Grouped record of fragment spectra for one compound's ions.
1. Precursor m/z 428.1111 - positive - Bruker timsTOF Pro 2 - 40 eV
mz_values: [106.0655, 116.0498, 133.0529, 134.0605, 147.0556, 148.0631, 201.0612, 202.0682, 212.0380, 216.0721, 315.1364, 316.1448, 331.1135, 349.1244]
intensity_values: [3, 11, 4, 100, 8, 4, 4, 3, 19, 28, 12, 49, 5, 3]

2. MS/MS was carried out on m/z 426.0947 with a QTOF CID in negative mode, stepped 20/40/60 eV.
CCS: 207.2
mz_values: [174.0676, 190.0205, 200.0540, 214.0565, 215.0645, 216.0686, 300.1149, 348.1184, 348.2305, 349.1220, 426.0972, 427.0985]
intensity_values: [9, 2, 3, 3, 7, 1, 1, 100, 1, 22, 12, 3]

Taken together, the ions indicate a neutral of 427.1038 from 428.1111 as [M+H]+, 427.1020 from 426.0947 as [M-H]-.
Give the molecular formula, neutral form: C21H21N3O3S2. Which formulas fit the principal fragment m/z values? from the [M+H]+ precursor, 212.0380 C9H10NO3S+, 147.0556 C8H7N2O+, 134.0605 C8H8NO+, 133.0529 C8H7NO+, 116.0498 C8H6N+. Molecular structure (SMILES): CS(=O)(=O)N(C)c1ccccc1C(=O)Nc1nc(-c2ccc3c(c2)CCC3)cs1. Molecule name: N-[4-(2,3-dihydro-1H-inden-5-yl)-1,3-thiazol-2-yl]-2-(N-methylmethanesulfonamido)benzamide.
